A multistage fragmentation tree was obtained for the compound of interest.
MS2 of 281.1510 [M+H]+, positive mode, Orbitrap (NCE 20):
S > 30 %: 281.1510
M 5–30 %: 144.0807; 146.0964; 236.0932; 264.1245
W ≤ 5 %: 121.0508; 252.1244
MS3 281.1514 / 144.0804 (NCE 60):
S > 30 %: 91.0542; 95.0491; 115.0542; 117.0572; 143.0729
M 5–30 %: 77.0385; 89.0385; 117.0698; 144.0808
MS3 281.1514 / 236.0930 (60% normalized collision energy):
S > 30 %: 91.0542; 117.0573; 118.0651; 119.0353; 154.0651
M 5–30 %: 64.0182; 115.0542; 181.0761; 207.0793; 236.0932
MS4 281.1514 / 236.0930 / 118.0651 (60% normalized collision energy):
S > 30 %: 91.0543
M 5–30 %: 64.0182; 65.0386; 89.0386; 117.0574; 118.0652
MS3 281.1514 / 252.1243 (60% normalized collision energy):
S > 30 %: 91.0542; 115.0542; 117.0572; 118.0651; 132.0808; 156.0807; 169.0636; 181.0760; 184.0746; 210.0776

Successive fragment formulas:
C15H17N6+, minus C5H7N5 gives C10H10N+
C15H17N6+, minus C2H7N gives C13H10N5+, minus C5H2N4 gives C8H8N+
C15H17N6+, minus CH3N gives C14H14N5+
Formula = C15H16N6
Smiles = NCCC1CN(c2ncnc3[nH]ncc23)c2ccccc21
